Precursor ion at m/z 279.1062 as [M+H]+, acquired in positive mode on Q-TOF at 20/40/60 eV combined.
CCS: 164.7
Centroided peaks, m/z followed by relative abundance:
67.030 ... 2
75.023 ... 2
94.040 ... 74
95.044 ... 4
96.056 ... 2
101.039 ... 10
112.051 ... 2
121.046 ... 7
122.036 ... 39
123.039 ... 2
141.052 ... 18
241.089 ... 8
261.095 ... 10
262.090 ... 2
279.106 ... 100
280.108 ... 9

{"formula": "C13H12F2N4O", "precursor_ion": "C13H13F2N4O+", "fragments": "261.095 C13H11F2N4+; 141.052 C8H7F2+; 122.036 C5H4N3O+; 101.039 C8H5+; 94.040 C4H4N3+", "neutral_losses": "H2O (water) to 261.095", "smiles": "C(CNC(=O)c1nccnc1N)c1cc(F)cc(F)c1"}
